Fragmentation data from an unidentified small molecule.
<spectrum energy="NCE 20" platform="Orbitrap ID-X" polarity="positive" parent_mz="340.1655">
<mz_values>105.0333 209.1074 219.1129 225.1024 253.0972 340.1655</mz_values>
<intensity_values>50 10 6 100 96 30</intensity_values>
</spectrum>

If [M+H]+ is correct, the neutral compound is 340.1655 - 1.0073 = 339.1582 Da.
Within 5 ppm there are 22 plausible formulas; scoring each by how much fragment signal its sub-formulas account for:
C19H21N3O3 -0.2 ppm, 100%
C10H23FN7O3P -0.5 ppm, 81%
C9H19F2N9O3 +1.0 ppm, 81%
C13H22N7O2P +2.8 ppm, 100%
C12H18FN9O2 +4.3 ppm, 100%
Coverage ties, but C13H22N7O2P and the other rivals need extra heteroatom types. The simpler C19H21N3O3 is right (-0.2 ppm; RDBE 11).
Formulas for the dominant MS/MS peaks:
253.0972 C15H13N2O2+, loss of C4H9NO
225.1024 C14H13N2O+, loss of C5H9NO2
219.1129 C12H15N2O2+, loss of C7H7NO
209.1074 C14H13N2+, loss of C5H9NO3
105.0333 C7H5O+, loss of C12H17N3O2; benzoyl
Solution: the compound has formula C19H21N3O3 and SMILES O=C(NC(Cc1cccnc1)C(=O)NC1CCOC1)c1ccccc1.
